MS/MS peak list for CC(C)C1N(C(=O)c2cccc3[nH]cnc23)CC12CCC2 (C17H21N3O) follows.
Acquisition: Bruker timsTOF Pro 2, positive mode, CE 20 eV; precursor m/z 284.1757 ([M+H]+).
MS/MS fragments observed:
Major (over 30%):
145.040 [C8H5N2O+]
Moderate (5 to 30%):
284.177 [C17H22N3O+], 174.067 [C9H8N3O+], 162.067 [C8H8N3O+], 123.118 [C9H15+]
Minor (up to 5%):
266.166 [C17H20N3+], 163.051, 81.070 [C6H9+]
Collision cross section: 167.9
